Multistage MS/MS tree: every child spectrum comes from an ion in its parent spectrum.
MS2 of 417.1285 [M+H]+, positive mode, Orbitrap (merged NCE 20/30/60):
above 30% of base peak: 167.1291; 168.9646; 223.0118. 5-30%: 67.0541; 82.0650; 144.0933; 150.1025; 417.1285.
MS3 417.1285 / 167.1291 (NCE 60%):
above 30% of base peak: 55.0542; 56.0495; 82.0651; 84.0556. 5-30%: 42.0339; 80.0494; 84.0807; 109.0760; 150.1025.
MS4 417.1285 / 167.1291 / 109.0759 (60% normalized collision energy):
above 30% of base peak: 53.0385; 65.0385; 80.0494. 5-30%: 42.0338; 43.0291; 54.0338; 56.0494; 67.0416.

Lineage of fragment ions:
C20H26BrN4O+, minus C12H11BrO gives C8H15N4+, minus C2H6N2 gives C6H9N2+
FORMULA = C20H25BrN4O
SMILES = Cn1cnnc1C1CCN(C(=O)C2(c3cccc(Br)c3)CCCC2)CC1
